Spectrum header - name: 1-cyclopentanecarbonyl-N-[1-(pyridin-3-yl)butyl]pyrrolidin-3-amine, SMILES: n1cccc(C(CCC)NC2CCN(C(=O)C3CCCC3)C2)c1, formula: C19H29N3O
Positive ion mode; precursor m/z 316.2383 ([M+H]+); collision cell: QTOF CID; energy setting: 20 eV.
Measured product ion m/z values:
87.0918	11	C4H11N2+
92.0500	6	C6H6N+
134.0973	100	C9H12N+
136.1126	5	C9H14N+
183.1499	67	C10H19N2O+
316.2386	36	C19H30N3O+
Collision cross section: 179.4
